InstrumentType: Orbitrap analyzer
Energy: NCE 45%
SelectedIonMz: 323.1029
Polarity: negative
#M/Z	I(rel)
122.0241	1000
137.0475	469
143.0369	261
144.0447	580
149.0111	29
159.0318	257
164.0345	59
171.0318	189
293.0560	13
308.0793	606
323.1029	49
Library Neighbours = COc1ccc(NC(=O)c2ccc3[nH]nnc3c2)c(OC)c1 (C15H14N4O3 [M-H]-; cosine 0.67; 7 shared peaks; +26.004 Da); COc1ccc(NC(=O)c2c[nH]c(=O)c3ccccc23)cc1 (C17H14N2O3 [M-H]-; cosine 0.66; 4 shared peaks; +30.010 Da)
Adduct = [M-H]-
Formula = C18H16N2O4
Name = N-(2,4-dimethoxyphenyl)-4-hydroxyquinoline-3-carboxamide
Smiles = COc1ccc(NC(=O)c2c[nH]c3ccccc3c2=O)c(OC)c1
